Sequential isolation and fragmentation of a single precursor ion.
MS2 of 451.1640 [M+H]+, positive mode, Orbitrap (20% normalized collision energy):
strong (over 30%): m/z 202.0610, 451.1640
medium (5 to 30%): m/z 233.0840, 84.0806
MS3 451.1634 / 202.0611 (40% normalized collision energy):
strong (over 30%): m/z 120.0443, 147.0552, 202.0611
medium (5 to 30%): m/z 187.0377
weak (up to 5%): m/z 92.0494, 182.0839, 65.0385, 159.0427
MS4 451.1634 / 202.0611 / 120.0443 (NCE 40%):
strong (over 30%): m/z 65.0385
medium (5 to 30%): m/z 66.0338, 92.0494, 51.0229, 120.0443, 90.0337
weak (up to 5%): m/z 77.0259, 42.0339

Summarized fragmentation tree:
C23H24ClN6O2+, minus C13H16ClN3 gives C10H8N3O2+, minus C3H2N2O gives C7H6NO+
State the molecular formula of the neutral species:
C23H23ClN6O2
State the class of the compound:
Azoles / Triazoles
Can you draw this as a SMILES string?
COc1ccc(-n2nccn2)c(C(=O)N2CCCC2(C)c2nc3c(C)c(Cl)ccc3[nH]2)c1
Proposed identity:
Nemorexant
